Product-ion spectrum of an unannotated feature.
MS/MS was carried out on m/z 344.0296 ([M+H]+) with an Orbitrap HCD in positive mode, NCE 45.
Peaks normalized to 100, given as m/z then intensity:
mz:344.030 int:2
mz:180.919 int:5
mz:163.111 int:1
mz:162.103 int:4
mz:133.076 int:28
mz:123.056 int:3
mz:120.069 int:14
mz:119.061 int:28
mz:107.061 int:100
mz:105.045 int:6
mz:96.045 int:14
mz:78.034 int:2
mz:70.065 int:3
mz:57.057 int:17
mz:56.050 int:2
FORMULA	C13H14ClN3O2S2
GROUPS	aniline nitrogen, sulfonamide, pyridine, thiophene, aryl chloride
SMILES	CN(C1CN(c2ccccn2)C1)S(=O)(=O)c1ccc(Cl)s1
NAME	5-chloro-N-methyl-N-[1-(pyridin-2-yl)azetidin-3-yl]thiophene-2-sulfonamide
